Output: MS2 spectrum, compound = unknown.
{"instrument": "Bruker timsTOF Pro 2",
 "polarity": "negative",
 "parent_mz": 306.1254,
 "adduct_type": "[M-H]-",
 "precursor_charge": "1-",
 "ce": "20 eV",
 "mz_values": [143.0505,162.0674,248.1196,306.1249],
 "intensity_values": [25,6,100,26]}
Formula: C18H17N3O2
Name: N-(3-cyclopropyl-1H-pyrazol-5-yl)-2-(naphthalen-2-yloxy)acetamide
Smiles: O=C(COc1ccc2ccccc2c1)Nc1cc(C2CC2)n[nH]1
